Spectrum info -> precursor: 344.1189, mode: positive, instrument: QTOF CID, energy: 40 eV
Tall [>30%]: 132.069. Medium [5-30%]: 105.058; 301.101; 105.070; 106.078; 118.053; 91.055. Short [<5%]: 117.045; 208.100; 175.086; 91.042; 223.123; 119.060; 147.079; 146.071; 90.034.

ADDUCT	[M+H]+
FORMULA	C16H17N5O2S
GROUPS	aniline nitrogen; sulfonamide; benzene ring
SMILES	Cc1ccc(C)c(S(=O)(=O)Nc2cccc(-c3nnnn3C)c2)c1
